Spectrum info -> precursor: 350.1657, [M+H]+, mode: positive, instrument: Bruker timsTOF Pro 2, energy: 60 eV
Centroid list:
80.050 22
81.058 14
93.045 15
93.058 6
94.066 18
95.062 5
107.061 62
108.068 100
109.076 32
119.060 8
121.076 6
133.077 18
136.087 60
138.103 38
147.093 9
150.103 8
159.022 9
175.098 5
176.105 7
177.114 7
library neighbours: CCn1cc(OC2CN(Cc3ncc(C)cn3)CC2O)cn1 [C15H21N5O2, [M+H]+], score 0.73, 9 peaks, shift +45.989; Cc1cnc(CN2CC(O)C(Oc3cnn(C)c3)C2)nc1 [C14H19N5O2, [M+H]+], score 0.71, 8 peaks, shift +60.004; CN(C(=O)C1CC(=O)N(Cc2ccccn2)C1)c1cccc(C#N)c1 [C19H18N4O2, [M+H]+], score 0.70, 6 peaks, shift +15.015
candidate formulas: C10H25F2N5O4S (-3.2 ppm), C16H23N5O2S (+3.4 ppm), C20H25ClFNO (-7.0 ppm), C15H27NO6S (+7.2 ppm), C9H26ClFN7O2P (+7.5 ppm); 50 CHNOPSFCl formulas within 10 ppm
formula: C16H23N5O2S
fragments: 138.103 C7H12N3+, 136.087 C7H10N3+, 109.076 C6H9N2+, 108.068 C6H8N2+, 107.061 C6H7N2+
smiles: CCc1nc(S(=O)(=O)N(C)c2nc(C)cc(C)n2)cn1CC1CC1
name: 1-(cyclopropylmethyl)-N-(4,6-dimethylpyrimidin-2-yl)-2-ethyl-N-methyl-1H-imidazole-4-sulfonamide
